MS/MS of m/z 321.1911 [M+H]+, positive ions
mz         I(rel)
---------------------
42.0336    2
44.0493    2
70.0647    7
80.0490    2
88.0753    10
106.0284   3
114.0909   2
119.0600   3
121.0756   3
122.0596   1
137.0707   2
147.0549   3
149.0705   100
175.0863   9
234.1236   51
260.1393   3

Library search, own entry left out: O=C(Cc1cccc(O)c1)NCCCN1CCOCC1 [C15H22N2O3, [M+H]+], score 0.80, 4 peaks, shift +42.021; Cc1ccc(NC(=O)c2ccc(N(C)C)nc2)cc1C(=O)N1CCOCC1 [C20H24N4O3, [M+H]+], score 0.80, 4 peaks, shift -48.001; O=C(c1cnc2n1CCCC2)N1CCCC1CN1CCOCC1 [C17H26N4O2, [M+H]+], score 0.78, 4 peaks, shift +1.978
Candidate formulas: C10H25N8O2P (0.0 ppm), C15H28O7 (+1.0 ppm), C9H21FN10O2 (+1.6 ppm), C16H24N4O3 (-3.2 ppm), C14H23F3N4O (+4.5 ppm); 10 CHNOPSFCl formulas within 5 ppm
MolecularFormula: C16H24N4O3
What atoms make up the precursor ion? C16H25N4O3+
What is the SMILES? OCCN1CCN(c2ccc(C(=O)N3CCOCC3)cn2)CC1
Name: 2-{4-[5-(4-morpholinylcarbonyl)-2-pyridinyl]-1-piperazinyl}ethanol
Instrument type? Orbitrap ID-X
Which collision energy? 60% (normalized)
